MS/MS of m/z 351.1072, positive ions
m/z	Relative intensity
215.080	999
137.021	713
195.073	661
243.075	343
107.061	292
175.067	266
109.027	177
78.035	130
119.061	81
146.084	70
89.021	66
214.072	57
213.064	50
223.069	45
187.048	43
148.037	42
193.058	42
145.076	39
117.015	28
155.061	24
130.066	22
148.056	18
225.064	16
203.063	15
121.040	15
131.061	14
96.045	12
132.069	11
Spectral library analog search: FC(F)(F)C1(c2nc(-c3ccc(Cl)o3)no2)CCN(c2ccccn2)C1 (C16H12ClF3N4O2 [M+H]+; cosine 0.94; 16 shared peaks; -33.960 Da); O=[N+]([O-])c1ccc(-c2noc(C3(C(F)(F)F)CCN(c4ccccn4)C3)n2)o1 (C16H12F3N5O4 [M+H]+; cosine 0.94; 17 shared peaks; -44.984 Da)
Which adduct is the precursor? [M+H]+
How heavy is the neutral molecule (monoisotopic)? 350.0991
Possible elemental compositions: C11H16F6N4S (-0.2 ppm), C12H19ClN4O6 (+1.7 ppm), C16H13F3N4O2 (+2.5 ppm), C21H16ClFN2 (+3.8 ppm), C12H24ClFO6S (+9.4 ppm); 106 CHNOPSFCl formulas within 10 ppm
Composition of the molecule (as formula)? C16H13F3N4O2
Substructures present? pyridine, pyrrolidine, furan, trifluoromethyl
2D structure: FC(F)(F)C1(c2nc(-c3ccco3)no2)CCN(c2ccccn2)C1
MS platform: Bruker timsTOF Pro 2
Energy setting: 40 eV
Collision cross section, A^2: 172.7
